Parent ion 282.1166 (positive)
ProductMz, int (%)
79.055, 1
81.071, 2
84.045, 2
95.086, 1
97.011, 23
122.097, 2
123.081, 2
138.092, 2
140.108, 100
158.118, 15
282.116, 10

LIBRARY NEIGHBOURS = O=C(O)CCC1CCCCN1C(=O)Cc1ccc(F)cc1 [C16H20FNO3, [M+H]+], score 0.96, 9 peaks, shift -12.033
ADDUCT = [M+H]+
NEUTRAL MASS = 281.1086
CANDIDATE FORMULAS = C11H20FNO4S (-1.4 ppm), C9H14F3N5O2 (-2.3 ppm), C14H19NO3S (+2.7 ppm), C9H20ClN5OS (+5.7 ppm), C6H15F4N5O3 (-6.3 ppm); 19 CHNOPSFCl formulas within 10 ppm
FORMULA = C14H19NO3S
GROUPS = carboxylic acid, amide, piperidine, thiophene
SMILES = O=C(O)CCC1CCCCN1C(=O)Cc1ccsc1
INSTRUMENT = Bruker timsTOF Pro 2
COLLISION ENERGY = stepped 20/40/60 eV
CCS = 161.3
